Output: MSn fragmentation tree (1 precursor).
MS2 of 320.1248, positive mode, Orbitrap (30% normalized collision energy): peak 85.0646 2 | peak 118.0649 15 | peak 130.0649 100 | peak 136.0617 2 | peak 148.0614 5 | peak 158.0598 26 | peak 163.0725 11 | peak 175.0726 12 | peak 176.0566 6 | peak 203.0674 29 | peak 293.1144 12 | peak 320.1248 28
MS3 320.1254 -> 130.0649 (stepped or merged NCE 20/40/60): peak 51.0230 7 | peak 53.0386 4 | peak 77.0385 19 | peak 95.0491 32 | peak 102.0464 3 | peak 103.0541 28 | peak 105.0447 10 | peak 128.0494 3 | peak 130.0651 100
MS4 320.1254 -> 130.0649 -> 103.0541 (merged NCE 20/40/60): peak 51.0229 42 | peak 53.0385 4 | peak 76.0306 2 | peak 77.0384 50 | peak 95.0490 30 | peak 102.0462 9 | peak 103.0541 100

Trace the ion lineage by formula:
C16H14N7O+ -(C7H6N6O)-> C9H8N+ -(CHN)-> C8H7+
Ionization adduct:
[M+H]+
Formula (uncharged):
C16H13N7O
Structure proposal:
c1ccc2ccn(CC(=O)Nc3cc(-n4cncn4)ncn3)c2c1
